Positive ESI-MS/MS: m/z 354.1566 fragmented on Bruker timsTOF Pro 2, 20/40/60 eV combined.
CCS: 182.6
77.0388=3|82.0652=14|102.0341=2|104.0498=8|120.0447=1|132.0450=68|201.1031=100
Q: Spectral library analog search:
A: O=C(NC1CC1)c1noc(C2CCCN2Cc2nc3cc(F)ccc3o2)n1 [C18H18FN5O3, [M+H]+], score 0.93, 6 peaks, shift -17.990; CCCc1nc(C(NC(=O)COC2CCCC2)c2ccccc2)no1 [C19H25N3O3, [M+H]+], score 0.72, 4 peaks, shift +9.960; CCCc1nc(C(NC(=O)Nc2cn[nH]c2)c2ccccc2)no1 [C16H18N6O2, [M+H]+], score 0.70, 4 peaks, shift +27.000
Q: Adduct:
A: [M+H]+
Q: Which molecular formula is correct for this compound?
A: C18H19N5O3
Q: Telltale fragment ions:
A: 77.0388 = phenyl
Q: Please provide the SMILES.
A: O=C(NC1CC1)c1noc(C2CCCN2Cc2nc3ccccc3o2)n1
